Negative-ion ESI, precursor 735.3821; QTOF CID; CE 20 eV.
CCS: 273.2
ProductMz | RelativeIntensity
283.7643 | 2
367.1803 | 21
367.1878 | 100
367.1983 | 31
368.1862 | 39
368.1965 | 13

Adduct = [2M-H]-
Formula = C19H24N6O2
Fragments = 367.1878 C19H23N6O2-
